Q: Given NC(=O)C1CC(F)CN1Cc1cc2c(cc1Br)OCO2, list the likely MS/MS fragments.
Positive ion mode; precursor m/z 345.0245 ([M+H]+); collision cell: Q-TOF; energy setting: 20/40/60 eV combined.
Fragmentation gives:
```text
MZ = 212.9551; intensity = 100.0
MZ = 154.9497; intensity = 5.9
MZ = 78.0476; intensity = 3.9
MZ = 182.9448; intensity = 3.2
MZ = 345.0247; intensity = 2.9
MZ = 156.9652; intensity = 2.8
```
CCS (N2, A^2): 162.1
